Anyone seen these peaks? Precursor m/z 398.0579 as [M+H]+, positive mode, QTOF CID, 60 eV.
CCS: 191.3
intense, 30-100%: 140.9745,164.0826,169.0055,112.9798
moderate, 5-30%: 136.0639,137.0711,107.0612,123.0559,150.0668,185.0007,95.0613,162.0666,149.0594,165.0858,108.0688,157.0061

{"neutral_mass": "397.0499", "precursor_ion": "C16H17ClN3O5S+", "fragments": "169.0055 C8H6ClO2+; 164.0826 C8H10N3O+; 150.0668 C7H8N3O+; 140.9745 C6H2ClO2+; 137.0711 C7H9N2O+; 123.0559 C6H7N2O+; 107.0612 C6H7N2+; 95.0613 C5H7N2+", "formula": "C16H16ClN3O5S", "rdbe": "10", "groups": "sulfonamide; benzene ring; pyrimidine; aryl chloride", "smiles": "Cn1cnc2c(c1=O)CCN(S(=O)(=O)c1cc3c(cc1Cl)OCCO3)C2"}
